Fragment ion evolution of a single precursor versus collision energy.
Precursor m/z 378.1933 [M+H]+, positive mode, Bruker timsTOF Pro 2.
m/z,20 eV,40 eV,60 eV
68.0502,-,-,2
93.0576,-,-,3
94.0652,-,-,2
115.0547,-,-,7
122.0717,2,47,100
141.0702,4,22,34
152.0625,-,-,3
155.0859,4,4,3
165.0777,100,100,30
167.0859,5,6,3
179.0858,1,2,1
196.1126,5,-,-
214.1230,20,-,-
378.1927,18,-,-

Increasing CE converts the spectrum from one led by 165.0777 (C7H9N4O+) to one led by 122.0717 (C6H8N3+).
Fragments: 214.1230 C14H16NO+; 165.0777 C7H9N4O+; 141.0702 C11H9+; 122.0717 C6H8N3+
Formula: C21H23N5O2
Smiles: O=C(NCc1nnc2n1CCC2)N1CC(OCc2cccc3ccccc23)C1
Name: 3-[(naphthalen-1-yl)methoxy]-N-({5H,6H,7H-pyrrolo[2,1-c][1,2,4]triazol-3-yl}methyl)azetidine-1-carboxamide
